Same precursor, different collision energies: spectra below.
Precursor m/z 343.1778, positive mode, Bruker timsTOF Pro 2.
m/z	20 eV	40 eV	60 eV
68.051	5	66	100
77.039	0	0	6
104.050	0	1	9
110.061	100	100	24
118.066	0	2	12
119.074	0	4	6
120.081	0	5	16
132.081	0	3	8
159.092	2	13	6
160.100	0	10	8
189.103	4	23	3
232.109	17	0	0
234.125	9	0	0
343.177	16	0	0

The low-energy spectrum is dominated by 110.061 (C6H8NO+), the high-energy spectrum by 68.051 (C4H6N+).
Question: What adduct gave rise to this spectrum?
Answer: [M+H]+
Question: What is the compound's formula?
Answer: C18H22N4O3
Question: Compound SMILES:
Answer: Cc1noc(C)c1CNC(=O)C(=O)N1CCN(c2ccccc2)CC1
